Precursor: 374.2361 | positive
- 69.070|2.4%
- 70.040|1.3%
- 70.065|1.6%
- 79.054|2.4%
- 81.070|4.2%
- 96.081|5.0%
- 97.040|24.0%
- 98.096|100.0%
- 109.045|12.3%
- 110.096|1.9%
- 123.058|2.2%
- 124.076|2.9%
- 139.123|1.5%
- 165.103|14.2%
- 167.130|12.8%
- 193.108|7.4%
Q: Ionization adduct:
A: [M+H]+
Q: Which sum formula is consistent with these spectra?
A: C20H28FN5O
Q: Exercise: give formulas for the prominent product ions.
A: 193.108 C9H13N4O+, 167.130 C8H15N4+, 109.045 C7H6F+, 98.096 C6H12N+, 97.040 C4H5N2O+, 96.081 C6H10N+, 81.070 C6H9+
Q: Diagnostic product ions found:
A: 109.045 = fluorobenzyl
Q: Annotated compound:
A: N-[1-(4-fluorophenyl)-3-methylbutan-2-yl]-4-[(1H-1,2,3-triazol-1-yl)methyl]piperidine-1-carboxamide
Q: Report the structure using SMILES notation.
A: CC(C)C(Cc1ccc(F)cc1)NC(=O)N1CCC(Cn2ccnn2)CC1
Q: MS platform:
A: Bruker timsTOF Pro 2
Q: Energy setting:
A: 40 eV
Q: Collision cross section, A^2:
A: 182.3
